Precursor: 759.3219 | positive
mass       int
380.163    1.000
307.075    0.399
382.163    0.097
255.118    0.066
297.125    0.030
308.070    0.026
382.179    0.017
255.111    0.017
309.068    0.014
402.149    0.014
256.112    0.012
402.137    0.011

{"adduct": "[2M+H]+", "neutral_mass": "379.1566", "formula": "C18H25N3O4S", "fragments": "307.075 C14H15N2O4S+", "smiles": "c1cc(S(=O)(=O)N(CC)CC)cc2c1N(C(=O)CC1CCC(=O)N1)CC2", "name": "N,N-diethyl-1-[2-(5-oxopyrrolidin-2-yl)acetyl]-2,3-dihydro-1H-indole-5-sulfonamide", "instrument": "Bruker timsTOF Pro 2", "collision_energy": "40 eV", "ccs": "269.7"}
